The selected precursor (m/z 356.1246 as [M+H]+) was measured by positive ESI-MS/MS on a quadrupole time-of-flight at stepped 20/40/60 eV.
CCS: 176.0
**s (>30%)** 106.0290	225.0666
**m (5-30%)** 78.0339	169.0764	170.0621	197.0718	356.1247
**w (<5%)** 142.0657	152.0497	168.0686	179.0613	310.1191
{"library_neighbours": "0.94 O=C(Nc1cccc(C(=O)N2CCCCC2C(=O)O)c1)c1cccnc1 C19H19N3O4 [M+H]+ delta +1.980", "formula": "C18H17N3O5", "groups": "carboxylic acid, amide, benzene ring, pyridine, morpholine", "smiles": "OC(=O)C1CN(C(=O)c2cccc(NC(=O)c3cccnc3)c2)CCO1"}
